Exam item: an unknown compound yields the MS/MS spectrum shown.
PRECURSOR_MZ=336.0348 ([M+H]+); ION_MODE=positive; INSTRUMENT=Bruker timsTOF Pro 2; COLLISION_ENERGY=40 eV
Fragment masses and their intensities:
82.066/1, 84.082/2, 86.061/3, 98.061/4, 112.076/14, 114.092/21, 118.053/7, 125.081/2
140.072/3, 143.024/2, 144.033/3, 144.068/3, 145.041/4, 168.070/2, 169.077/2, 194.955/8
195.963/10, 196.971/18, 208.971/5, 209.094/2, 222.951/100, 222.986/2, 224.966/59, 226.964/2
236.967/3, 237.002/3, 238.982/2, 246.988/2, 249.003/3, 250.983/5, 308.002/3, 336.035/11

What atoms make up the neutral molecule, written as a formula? C14H14BrN3O2. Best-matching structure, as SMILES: O=C(c1c[nH]c2ncc(Br)cc12)N1CCOCC12CC2.
